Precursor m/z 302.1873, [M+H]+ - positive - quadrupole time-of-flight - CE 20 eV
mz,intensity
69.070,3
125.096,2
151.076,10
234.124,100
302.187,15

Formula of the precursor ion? C17H24N3O2+. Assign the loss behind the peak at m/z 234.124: C5H8. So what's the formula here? C17H23N3O2. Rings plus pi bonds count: 8. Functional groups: amide, furan, pyrazole. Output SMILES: N(C(=O)c1cc(C(C)C)oc1C)c1cnn(C(C)C2CC2)c1.
